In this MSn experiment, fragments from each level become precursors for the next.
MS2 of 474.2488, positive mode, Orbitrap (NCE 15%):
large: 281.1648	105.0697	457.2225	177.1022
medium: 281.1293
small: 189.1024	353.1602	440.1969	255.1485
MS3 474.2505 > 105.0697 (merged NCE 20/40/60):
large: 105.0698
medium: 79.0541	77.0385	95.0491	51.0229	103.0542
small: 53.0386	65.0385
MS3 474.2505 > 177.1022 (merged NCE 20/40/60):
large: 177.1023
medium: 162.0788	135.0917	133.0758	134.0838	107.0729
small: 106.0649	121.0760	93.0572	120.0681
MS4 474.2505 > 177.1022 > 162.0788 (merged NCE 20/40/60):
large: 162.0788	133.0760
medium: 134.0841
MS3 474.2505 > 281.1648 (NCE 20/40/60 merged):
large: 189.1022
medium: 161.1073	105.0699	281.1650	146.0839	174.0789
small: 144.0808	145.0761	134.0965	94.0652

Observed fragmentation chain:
C27H32N5O3+ -(C19H23N5O3)-> C8H9+
C27H32N5O3+ -(C17H19N3O2)-> C10H13N2O+ -(CH3)-> C9H10N2O+
Question: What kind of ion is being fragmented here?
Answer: [M+NH4]+
Question: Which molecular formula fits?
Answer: C27H28N4O3
Question: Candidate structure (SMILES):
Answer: Cc1ccc(CNC(=O)c2cccc(CNC(=O)Nc3ccc4c(c3)CCC(=O)N4C)c2)cc1
